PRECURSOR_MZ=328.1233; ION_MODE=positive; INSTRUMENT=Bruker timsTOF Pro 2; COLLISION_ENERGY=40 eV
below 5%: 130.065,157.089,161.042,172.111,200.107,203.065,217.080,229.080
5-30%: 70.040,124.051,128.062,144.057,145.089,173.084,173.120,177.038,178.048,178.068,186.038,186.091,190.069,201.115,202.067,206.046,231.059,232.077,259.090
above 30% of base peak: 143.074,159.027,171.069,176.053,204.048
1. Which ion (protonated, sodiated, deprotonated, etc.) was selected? [M+H]+
2. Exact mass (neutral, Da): 327.1154
3. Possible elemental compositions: C13H18FN5O2S (-1.5 ppm), C11H21NO10 (-1.6 ppm), C16H17N5OS (+2.0 ppm), C13H15F2N5O3 (+5.3 ppm), C13H27ClNO2PS (-8.7 ppm); 50 CHNOPSFCl formulas within 10 ppm
4. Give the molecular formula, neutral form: C16H17N5OS
5. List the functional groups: amide; benzene ring; thiazole
6. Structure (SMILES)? N(C(=O)CCn1cncn1)c1nc2c3c(ccc2s1)CCCC3
7. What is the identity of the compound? N-{6H,7H,8H,9H-naphtho[1,2-d][1,3]thiazol-2-yl}-3-(1H-1,2,4-triazol-1-yl)propanamide
